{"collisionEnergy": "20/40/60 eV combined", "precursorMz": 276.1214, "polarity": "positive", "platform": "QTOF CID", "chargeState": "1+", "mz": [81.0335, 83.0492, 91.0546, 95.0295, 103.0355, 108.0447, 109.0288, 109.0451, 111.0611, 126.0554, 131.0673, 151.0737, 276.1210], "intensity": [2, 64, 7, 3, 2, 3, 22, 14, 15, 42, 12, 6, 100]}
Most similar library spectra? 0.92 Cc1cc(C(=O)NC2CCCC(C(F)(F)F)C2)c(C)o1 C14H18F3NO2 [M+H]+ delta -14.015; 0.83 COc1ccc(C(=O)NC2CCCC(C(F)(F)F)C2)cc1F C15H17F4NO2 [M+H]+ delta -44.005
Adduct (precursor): [M+H]+
exact_mass_neutral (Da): 275.1133
Candidate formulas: C13H16F3NO2 (+2.9 ppm), C11H13N7O2 (+3.8 ppm), C7H18FN3O7 (+4.5 ppm), C16H15F2NO (+7.1 ppm), C10H17N3O6 (+8.7 ppm); 20 CHNOPSFCl formulas within 10 ppm
Give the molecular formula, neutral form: C13H16F3NO2
Peak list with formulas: 126.0554 C6H8NO2+; 109.0288 C6H5O2+; 83.0492 C5H7O+
Predicted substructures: amide, furan, trifluoromethyl
What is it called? 5-methyl-N-[4-(trifluoromethyl)cyclohexyl]furan-3-carboxamide
SMILES: Cc1cc(C(=O)NC2CCC(C(F)(F)F)CC2)co1
